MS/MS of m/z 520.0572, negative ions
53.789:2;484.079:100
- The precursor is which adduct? [M+Cl]-
- From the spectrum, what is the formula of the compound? C20H17Cl2N9O2
- Assign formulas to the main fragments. 484.079 C20H16Cl2N9O2-
- Which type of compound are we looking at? Organoheterocyclic compounds > Diazines > Pyrimidines and pyrimidine derivatives
- Structure, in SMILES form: c1(Cl)ccc(-c2nc(NCCNc3ccc([N+](=O)[O-])c(N)n3)ncc2-n2ccnc2)c(Cl)c1
- Which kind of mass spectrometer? Orbitrap ID-X
- Which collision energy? 20% (normalized)
